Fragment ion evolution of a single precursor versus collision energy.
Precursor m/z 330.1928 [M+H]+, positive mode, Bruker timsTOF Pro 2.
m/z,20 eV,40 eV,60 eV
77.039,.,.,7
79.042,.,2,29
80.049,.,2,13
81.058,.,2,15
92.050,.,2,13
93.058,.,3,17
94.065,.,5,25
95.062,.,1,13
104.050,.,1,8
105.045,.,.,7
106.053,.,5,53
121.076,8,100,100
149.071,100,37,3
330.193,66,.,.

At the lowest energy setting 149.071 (C8H9N2O+) is the base peak; at the highest, 121.076 (C7H9N2+) is.
Write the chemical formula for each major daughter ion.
149.071 C8H9N2O+, 121.076 C7H9N2+, 106.053 C6H6N2+, 95.062 C5H7N2+, 94.065 C6H8N+, 93.058 C6H7N+, 92.050 C6H6N+, 81.058 C5H7N+
What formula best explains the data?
C17H23N5O2
Assigned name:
[(3S,4R)-1-[5-(dimethylamino)pyridine-2-carbonyl]-4-(1-methyl-1H-pyrazol-4-yl)pyrrolidin-3-yl]methanol
Putative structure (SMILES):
C(=O)(c1ccc(N(C)C)cn1)N1CC(CO)C(c2cnn(C)c2)C1
